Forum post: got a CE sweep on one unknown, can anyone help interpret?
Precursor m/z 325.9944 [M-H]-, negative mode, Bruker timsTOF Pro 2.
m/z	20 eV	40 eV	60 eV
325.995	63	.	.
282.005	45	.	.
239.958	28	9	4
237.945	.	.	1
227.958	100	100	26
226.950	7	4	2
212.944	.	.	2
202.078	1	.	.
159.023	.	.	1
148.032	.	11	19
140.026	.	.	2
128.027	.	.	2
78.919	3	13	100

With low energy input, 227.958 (C7H4BrFN3-) is the prominent product ion; with high energy input, 78.919 (Br-) is.
Based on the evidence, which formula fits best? C12H11BrFN3O2
Molecular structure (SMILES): Fc1cc2[nH]c(NC(=O)CC3COC3)nc2cc1Br
